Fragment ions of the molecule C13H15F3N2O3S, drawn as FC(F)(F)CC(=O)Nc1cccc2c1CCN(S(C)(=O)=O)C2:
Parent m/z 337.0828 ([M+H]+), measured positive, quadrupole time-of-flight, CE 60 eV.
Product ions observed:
103.054/35 C8H7+; 117.058/55 C8H7N+; 118.065/53 C8H8N+; 120.082/64; 130.066/72
132.081/100 C9H10N+; 145.077/45; 257.091/51 C12H12F3N2O+
Ion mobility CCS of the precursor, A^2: 162.3
